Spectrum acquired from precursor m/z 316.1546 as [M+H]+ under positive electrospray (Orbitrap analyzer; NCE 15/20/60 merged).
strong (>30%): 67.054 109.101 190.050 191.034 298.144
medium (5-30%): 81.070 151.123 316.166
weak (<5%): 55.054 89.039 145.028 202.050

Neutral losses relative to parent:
H2O (water) to 298.144
Assigned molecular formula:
C18H21NO4
Please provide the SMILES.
O=C(NCC1(O)CCCCCC1)c1cc2ccccc2oc1=O
